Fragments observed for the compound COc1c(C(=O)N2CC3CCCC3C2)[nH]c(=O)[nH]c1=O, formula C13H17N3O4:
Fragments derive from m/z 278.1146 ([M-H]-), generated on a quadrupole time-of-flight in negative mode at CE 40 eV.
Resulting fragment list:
98.012:15[C3H2N2O2-] 126.007:93[C4H2N2O3-] 134.026:3 152.995:10[C5HN2O4-] 154.001:8[C5H2N2O4-] 192.090:13 220.039:2 220.085:11[C11H12N2O3-] 235.095:7 263.091:100[C12H13N3O4-]
Collision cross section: 166.9
